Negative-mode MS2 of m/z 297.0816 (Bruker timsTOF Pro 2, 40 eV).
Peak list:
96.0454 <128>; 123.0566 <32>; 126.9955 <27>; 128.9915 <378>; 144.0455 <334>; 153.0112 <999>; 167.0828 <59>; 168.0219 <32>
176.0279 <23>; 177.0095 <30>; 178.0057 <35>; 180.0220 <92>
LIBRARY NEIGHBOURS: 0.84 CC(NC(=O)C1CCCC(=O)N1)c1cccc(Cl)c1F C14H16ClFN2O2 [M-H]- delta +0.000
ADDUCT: [M-H]-
NEUTRAL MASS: 298.0884
FORMULA: C14H16ClFN2O2
PRECURSOR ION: C14H15ClFN2O2-
GROUPS: amide, lactam, benzene ring, aryl fluoride, aryl chloride
SMILES: CC(NC(=O)C1CCCC(=O)N1)c1cc(Cl)ccc1F
NAME: (2R)-N-[(1R)-1-(5-chloro-2-fluorophenyl)ethyl]-6-oxopiperidine-2-carboxamide
